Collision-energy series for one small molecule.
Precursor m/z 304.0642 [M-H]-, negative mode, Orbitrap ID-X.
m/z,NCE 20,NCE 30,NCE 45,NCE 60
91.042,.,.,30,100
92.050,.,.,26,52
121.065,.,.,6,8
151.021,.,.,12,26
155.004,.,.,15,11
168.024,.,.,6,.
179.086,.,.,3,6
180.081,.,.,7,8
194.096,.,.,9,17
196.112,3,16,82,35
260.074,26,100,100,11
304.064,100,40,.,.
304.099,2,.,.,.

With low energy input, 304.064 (C15H14NO4S-) is the prominent product ion; with high energy input, 91.042 (C6H5N-) is.
{"formula": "C15H15NO4S", "smiles": "Cc1ccc(C)c(S(=O)(=O)Nc2ccccc2C(=O)O)c1"}
